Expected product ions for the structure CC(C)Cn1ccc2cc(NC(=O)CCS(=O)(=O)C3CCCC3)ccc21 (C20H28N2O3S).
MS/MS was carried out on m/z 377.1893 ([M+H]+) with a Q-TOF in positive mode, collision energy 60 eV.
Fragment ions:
peakList <- data.frame(x = c(74.990, 102.985, 116.049, 129.058, 131.061, 132.068, 133.076, 134.060, 145.077, 169.077, 172.112, 187.087, 187.124, 189.139, 201.139, 243.149),
  rel_int = c(28, 57, 18, 42, 23, 27, 100, 13, 63, 20, 17, 19, 15, 31, 17, 12),
  assignment = c("C2H3OS+", "C3H3O2S+", "C8H6N+", "C9H7N+", "C8H7N2+", "C8H8N2+", "C8H9N2+", NA, "C9H9N2+", "C11H9N2+", "C12H14N+", "C11H11N2O+", "C12H15N2+", "C12H17N2+", "C13H17N2+", "C15H19N2O+"))
CCS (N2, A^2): 199.4
